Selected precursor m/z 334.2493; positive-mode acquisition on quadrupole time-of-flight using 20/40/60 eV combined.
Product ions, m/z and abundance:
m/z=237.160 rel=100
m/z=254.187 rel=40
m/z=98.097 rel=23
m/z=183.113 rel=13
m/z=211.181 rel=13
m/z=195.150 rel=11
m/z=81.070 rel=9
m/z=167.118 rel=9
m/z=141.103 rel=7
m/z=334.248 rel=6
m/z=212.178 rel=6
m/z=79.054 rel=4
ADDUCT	[M+H]+
FORMULA	C19H31N3O2
SMILES	CC(=O)N(C1CCC1)C1CCCN(C(=O)NC2C=CCCC2)CC1
NAME	4-(N-cyclobutylacetamido)-N-(cyclohex-2-en-1-yl)azepane-1-carboxamide
